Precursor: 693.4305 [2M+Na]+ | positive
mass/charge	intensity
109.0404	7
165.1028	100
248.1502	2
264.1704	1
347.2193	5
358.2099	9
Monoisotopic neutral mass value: 335.2209. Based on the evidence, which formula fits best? C18H29N3O3. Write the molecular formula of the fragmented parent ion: C36H58N6NaO6+. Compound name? 4-{1-[(5-tert-butyl-1,3-oxazol-2-yl)methyl]piperidine-3-carbonyl}morpholine. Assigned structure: C1COCCN1C(=O)C1CCCN(Cc2ncc(C(C)(C)C)o2)C1. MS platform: Bruker timsTOF Pro 2. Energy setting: 60 eV. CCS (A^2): 259.9.
